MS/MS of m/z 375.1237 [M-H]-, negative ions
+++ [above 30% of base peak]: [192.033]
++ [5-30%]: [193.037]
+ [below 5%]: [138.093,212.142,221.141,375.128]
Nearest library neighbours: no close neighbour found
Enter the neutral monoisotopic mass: 376.1302
Possible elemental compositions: C18H21ClN4O3 (+2.0 ppm), C16H18ClFN8 (-4.6 ppm), C10H18FN10O3P (+6.6 ppm), C18H26ClFO3S (+9.2 ppm); 129 CHNOPSFCl formulas within 10 ppm
Candidate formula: C18H21ClN4O3
Fragment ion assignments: 221.141 C11H17N4O-, 192.033 C9H7ClN3-
Compute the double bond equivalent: 10
Does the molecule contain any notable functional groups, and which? carboxylic acid, amide, benzene ring, piperidine, aryl chloride
Resolved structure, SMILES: c1ccc(-n2nc(C(=O)N3CCCCC3CCC(=O)O)nc2C)c(Cl)c1
MS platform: Bruker timsTOF Pro 2
Which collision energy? 40 eV
CCS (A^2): 196.9
